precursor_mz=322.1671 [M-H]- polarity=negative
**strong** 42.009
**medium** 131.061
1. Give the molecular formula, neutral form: C18H21N5O
2. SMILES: n1nnc(NCC(O)c2cc(C)cc(C)c2)n1-c1ccc(C)cc1
3. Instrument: Orbitrap ID-X
4. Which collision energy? NCE 60%
